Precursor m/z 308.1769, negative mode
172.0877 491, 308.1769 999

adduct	[M-H]-
neutral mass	309.1841
candidate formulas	C19H23N3O (+0.2 ppm), C9H21F2N9O (+1.5 ppm), C11H27N5O3S (+2.3 ppm), C16H24FN3O2 (-3.5 ppm); 6 CHNOPSFCl formulas within 5 ppm
formula	C19H23N3O
fragments	172.0877 C10H10N3-
class	Diazanaphthalenes / Benzodiazines
smiles	Cc1nc2ccc(NC(=O)CC3CC4CCC3C4)cc2nc1C
name	2-bicyclo[2.2.1]hept-2-yl-N-(2,3-dimethylquinoxalin-6-yl)acetamide
instrument	Orbitrap ID-X
collision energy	stepped or merged NCE 20/60
